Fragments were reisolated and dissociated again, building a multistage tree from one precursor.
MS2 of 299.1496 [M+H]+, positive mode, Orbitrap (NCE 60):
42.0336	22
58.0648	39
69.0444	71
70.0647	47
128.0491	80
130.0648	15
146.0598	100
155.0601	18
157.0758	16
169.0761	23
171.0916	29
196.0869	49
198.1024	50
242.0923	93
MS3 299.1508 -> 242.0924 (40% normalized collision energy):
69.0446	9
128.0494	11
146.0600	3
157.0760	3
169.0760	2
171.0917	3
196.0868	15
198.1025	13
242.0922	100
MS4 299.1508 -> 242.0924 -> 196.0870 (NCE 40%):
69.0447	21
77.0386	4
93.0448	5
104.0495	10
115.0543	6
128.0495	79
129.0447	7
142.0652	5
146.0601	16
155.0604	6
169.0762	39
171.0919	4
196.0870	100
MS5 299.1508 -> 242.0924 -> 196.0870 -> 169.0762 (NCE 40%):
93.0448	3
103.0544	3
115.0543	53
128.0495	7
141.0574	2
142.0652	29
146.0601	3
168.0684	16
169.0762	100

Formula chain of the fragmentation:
C16H19N4O2+ -(C3H7N)-> C13H12N3O2+ -(CH2O2)-> C12H10N3+ -(CHN)-> C11H9N2+
formula	C16H18N4O2
smiles	CN1CCN(c2nc(C(=O)O)cc(-c3ccccc3)n2)CC1
